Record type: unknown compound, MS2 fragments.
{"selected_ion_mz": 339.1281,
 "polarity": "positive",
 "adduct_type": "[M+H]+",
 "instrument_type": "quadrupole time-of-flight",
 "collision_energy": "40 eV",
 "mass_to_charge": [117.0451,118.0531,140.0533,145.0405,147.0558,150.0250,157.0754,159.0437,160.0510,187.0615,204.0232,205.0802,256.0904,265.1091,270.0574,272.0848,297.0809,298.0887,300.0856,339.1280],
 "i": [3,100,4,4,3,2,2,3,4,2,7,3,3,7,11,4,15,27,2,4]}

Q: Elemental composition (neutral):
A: C18H18N4OS
Q: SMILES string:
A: C=CCN(C(=O)c1ccc2nccn2c1)c1nc2c(s1)CCCC2
Q: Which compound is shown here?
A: N-(prop-2-en-1-yl)-N-(4,5,6,7-tetrahydro-1,3-benzothiazol-2-yl)imidazo[1,2-a]pyridine-6-carboxamide
